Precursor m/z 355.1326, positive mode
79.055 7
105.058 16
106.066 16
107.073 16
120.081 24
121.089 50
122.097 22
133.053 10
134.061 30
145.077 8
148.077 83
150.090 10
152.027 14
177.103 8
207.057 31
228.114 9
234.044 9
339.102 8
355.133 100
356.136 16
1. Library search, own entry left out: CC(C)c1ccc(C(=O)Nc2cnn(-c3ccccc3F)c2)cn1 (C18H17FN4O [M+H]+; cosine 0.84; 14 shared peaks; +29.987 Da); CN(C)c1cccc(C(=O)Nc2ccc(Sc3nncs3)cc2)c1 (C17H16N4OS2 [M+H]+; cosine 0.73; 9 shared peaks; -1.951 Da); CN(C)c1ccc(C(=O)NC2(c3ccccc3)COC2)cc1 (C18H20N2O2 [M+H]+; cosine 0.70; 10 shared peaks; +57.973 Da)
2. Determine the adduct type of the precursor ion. [M+H]+
3. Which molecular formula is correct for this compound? C19H19ClN4O
4. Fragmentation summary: 148.077 C9H10NO+; 134.061 C8H8NO+; 121.089 C8H11N+
5. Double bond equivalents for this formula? 12
6. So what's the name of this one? N-[1-(3-chlorophenyl)-5-methyl-1H-pyrazol-4-yl]-6-(propan-2-yl)pyridine-3-carboxamide
7. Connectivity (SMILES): Cc1c(NC(=O)c2ccc(C(C)C)nc2)cnn1-c1cccc(Cl)c1
8. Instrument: Bruker timsTOF Pro 2
9. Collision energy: 40 eV
10. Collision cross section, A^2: 192.1
